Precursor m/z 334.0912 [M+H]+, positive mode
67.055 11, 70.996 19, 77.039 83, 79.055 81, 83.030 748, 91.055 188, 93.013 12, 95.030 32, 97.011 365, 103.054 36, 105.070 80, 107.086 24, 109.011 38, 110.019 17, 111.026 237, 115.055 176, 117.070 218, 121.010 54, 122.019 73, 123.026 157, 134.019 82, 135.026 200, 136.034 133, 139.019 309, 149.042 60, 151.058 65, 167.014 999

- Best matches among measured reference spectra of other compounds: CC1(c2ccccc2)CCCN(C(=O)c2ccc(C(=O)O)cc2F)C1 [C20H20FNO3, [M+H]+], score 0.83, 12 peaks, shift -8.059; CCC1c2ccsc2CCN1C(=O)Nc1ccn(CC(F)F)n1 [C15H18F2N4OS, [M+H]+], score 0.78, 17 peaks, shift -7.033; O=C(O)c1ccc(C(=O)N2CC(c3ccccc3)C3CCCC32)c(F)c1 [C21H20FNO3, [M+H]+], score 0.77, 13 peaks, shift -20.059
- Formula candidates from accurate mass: C15H10F3N5O (+0.5 ppm), C17H16FNO3S (+1.3 ppm), C18H9F2N5 (+4.0 ppm); 75 CHNOPSFCl formulas within 10 ppm
- Give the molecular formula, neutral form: C17H16FNO3S
- For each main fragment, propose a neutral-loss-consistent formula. 167.014 C8H4FO3+, 139.019 C7H4FO2+, 97.011 C5H5S+
- What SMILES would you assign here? CCC1c2ccsc2CCN1C(=O)c1ccc(C(=O)O)cc1F
- Instrument: Bruker timsTOF Pro 2
- Which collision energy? 60 eV
- CCS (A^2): 176.0
